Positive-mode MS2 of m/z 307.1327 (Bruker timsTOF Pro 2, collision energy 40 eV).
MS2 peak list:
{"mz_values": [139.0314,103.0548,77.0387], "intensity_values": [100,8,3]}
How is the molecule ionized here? [M+H]+. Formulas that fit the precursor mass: C15H19ClN4O (+2.2 ppm), C9H20F2N2O7 (+5.1 ppm), C12H22F4O2S (-7.3 ppm), C8H13F3N10 (-7.4 ppm); 42 CHNOPSFCl formulas within 10 ppm. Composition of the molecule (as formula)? C15H19ClN4O. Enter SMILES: c1cc(Cl)c(C)cc1CN1CCC(O)(Cn2ccnn2)C1. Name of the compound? 1-[(4-chloro-3-methylphenyl)methyl]-3-[(1H-1,2,3-triazol-1-yl)methyl]pyrrolidin-3-ol.
